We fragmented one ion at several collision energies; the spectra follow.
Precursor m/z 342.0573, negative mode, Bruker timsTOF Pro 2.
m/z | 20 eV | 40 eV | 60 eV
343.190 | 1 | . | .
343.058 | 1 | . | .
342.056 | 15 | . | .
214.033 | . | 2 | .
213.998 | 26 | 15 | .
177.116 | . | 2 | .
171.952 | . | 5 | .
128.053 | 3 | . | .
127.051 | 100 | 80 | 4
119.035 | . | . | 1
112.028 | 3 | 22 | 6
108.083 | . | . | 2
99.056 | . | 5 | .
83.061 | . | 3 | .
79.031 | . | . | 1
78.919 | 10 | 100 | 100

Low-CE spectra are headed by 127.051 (C5H7N2O2-); high-CE spectra are headed by 78.919 (Br-).
ADDUCT: [M-H]-
FRAGMENTS: 213.998 C7H9BrN3-, 127.051 C5H7N2O2-, 78.919 Br-
FORMULA: C12H18BrN5O2
SMILES: CNC(=O)C(C)NC(=O)c1nc(NC(C)C)ncc1Br
